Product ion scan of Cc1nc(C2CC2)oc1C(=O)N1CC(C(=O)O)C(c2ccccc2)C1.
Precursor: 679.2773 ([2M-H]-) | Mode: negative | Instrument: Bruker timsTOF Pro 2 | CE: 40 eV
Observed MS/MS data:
117.071 [0.06] (C9H9-)
165.066 [0.14] (C8H9N2O2-)
295.147 [0.13] (C18H19N2O2-)
339.135 [1.00] (C19H19N2O4-)
CCS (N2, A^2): 258.0
